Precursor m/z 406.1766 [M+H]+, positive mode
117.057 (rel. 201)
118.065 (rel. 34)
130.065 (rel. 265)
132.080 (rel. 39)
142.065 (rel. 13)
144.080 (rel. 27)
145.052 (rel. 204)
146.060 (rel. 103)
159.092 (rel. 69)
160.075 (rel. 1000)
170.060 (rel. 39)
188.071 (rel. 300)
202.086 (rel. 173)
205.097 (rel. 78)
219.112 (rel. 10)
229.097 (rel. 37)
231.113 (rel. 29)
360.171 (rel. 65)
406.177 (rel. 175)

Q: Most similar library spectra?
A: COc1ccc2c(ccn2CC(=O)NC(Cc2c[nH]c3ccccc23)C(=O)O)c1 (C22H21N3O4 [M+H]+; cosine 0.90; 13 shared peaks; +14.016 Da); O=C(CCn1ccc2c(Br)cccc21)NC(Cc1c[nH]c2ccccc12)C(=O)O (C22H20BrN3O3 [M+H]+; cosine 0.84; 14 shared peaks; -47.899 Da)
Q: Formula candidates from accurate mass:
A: C23H29ClFNS (0.0 ppm), C15H25ClFN7O3 (+0.4 ppm), C23H23N3O4 (+1.2 ppm), C13H29F2N5O3S2 (+3.3 ppm); 59 CHNOPSFCl formulas within 5 ppm
Q: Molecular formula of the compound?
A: C23H23N3O4
Q: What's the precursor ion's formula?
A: C23H24N3O4+
Q: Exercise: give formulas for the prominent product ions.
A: 188.071 C11H10NO2+; 160.075 C10H10NO+; 145.052 C9H7NO+; 130.065 C9H8N+; 117.057 C8H7N+
Q: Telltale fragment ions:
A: 159.092 = tryptophan immonium; 130.065 = indolylmethyl (quinolinium)
Q: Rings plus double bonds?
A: 14
Q: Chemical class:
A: Organic acids and derivatives / Carboxylic acids and derivatives
Q: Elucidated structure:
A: C(=O)(CCn1ccc2cc(OC)ccc21)NC(Cc1c[nH]c2ccccc12)C(=O)O
Q: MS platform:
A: Orbitrap ID-X
Q: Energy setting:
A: NCE 20/30/60 merged
